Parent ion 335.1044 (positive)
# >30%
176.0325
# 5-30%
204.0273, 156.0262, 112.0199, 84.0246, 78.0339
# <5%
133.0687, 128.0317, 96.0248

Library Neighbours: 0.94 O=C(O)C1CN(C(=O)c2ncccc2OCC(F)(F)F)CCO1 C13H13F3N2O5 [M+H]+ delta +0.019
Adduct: [M+H]+
Neutral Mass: 334.0963
Candidate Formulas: C16H21ClF2OS (+0.5 ppm), C14H17F3N2O2S (+2.5 ppm), C19H15ClN4 (-4.2 ppm), C11H21F3N2O2S2 (-7.6 ppm), C12H11FN8O3 (+9.9 ppm); 92 CHNOPSFCl formulas within 10 ppm
Formula: C14H17F3N2O2S
Precursor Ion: C14H18F3N2O2S+
Fragments: 176.0325 C7H5F3NO+, 78.0339 C5H4N+
Name: 2-{3-[(methylsulfanyl)methyl]pyrrolidine-1-carbonyl}-3-(2,2,2-trifluoroethoxy)pyridine
Smiles: CSCC1CCN(C(=O)c2ncccc2OCC(F)(F)F)C1
Instrument: Bruker timsTOF Pro 2
Collision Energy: 40 eV
Ccs: 168.8
